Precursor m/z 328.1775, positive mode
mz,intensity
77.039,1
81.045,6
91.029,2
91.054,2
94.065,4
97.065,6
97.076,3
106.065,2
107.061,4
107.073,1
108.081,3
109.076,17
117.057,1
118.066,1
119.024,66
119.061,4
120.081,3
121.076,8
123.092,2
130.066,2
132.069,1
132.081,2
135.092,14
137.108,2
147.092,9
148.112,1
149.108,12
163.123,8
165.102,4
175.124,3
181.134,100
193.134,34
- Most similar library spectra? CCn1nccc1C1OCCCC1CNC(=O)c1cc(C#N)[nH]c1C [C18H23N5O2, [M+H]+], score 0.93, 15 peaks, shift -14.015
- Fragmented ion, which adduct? [M+H]+
- Monoisotopic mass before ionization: 327.1695
- Candidate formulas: C17H21N5O2 (+2.1 ppm), C13H26FNO7 (+2.7 ppm), C16H25NO6 (+6.2 ppm), C10H26FN7S2 (+8.3 ppm), C15H20F3N5 (+9.6 ppm); 30 CHNOPSFCl formulas within 10 ppm
- Top-ranked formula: C17H21N5O2
- IHD? 10
- SMILES: CCn1nccc1C1OCCCC1CNC(=O)c1c[nH]c(C#N)c1
- Name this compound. 5-cyano-N-{[(2R,3S)-2-(1-ethyl-1H-pyrazol-5-yl)oxan-3-yl]methyl}-1H-pyrrole-3-carboxamide
- Instrument: Bruker timsTOF Pro 2
- Which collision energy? 40 eV
- Collision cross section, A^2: 182.6
